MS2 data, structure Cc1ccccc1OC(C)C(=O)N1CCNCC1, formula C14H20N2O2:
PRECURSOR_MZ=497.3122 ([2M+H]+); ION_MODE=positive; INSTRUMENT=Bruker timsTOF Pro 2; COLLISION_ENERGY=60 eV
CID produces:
medium, 5-30%:
84.0807 [C5H10N+]	86.0842 [C4H10N2+]	87.0921 [C4H11N2+]	107.0495 [C7H7O+]	107.0866 [C8H11+]	113.1074 [C6H13N2+]	114.1127
strong, 30-100%:
135.0810 [C9H11O+]
Collision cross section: 220.8
